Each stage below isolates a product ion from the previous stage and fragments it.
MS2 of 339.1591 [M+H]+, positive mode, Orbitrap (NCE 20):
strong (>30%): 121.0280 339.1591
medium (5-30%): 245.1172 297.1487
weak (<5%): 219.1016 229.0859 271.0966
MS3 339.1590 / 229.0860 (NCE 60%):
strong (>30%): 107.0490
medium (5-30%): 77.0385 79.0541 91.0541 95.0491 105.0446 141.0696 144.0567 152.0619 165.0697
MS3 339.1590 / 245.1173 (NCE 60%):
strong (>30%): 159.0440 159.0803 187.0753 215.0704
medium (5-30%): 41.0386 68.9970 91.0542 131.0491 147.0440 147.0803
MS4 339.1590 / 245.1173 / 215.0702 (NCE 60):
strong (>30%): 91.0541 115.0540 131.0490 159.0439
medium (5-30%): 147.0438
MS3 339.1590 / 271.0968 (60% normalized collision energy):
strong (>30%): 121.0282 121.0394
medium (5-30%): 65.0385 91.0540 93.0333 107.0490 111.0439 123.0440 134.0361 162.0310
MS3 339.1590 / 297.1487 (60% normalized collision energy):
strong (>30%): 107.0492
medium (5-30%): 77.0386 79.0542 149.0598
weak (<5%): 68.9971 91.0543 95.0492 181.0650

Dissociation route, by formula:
C21H23O4+, minus C7H10O gives C14H13O3+
C21H23O4+, minus C6H6O gives C15H17O3+, minus C2H6 gives C13H11O3+
C21H23O4+, minus C5H8 gives C16H15O4+
C21H23O4+, minus C2H2O gives C19H21O3+
{"formula": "C21H22O4", "class": "Linear 1,3-diarylpropanoids", "np_class": "Shikimates and Phenylpropanoids > Flavonoids", "name": "Licochalcone E", "smiles": "COc1cc(O)c(C(C)C(=C)C)cc1C=CC(=O)c1ccc(O)cc1", "reported_from": "Glycyrrhiza inflata, Glycyrrhiza glabra"}
